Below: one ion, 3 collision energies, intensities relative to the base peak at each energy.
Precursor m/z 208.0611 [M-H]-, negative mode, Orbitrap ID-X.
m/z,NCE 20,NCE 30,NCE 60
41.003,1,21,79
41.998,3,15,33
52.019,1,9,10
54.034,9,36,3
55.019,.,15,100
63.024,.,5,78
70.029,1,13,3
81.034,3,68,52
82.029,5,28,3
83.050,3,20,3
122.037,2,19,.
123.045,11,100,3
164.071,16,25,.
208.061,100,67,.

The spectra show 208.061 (C10H10NO4-) as the strongest signal at low energy, with 55.019 (C3H3O-) taking its place at high energy.
Formula	C10H11NO4
Smiles	Cc1ccoc1C(=O)NC1(C(=O)O)CC1
